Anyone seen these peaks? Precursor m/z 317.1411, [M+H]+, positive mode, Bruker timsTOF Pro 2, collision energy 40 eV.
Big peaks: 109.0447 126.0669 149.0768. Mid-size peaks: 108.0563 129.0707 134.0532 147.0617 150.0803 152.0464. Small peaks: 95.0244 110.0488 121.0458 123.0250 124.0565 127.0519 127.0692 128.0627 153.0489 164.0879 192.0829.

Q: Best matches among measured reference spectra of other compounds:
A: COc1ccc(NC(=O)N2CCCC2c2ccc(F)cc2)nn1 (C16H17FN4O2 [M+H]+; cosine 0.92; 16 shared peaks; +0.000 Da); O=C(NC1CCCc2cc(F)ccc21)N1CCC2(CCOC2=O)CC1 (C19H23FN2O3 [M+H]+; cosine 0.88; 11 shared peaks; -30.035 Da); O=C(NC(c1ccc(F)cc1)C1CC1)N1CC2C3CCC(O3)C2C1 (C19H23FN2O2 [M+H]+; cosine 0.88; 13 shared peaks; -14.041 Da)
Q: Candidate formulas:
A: C16H17FN4O2 (+0.9 ppm), C11H18ClFN8 (+3.6 ppm), C13H21FN4O2S (-9.8 ppm); 47 CHNOPSFCl formulas within 10 ppm
Q: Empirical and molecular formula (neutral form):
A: C16H17FN4O2
Q: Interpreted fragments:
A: 152.0464 C6H6N3O2+, 149.0768 C10H10F+, 109.0447 C7H6F+
Q: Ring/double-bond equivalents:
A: 10
Q: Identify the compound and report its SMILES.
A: n1c(NC(=O)N2CCCC2c2ccc(F)cc2)ccnc1OC
Q: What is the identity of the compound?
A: 2-(4-fluorophenyl)-N-(2-methoxypyrimidin-4-yl)pyrrolidine-1-carboxamide
